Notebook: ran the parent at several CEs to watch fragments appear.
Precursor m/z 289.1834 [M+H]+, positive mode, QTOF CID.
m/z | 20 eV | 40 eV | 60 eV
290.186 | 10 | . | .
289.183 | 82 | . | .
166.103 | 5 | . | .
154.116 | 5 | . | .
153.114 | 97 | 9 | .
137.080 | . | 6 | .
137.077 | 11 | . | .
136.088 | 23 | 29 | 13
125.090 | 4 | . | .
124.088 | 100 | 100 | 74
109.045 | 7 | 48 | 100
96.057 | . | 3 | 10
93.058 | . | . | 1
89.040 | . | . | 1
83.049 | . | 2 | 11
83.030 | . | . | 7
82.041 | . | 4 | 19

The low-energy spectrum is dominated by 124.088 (C6H10N3+), the high-energy spectrum by 109.045 (C7H6F+).
Fragments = 153.114 C7H13N4+; 137.077 C9H10F+; 136.088 C7H10N3+; 124.088 C6H10N3+; 109.045 C7H6F+; 83.049 C3H5N3+; 82.041 C3H4N3+
Formula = C16H21FN4
Smiles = CCC(NCc1nnc2n1CCCC2)c1ccccc1F
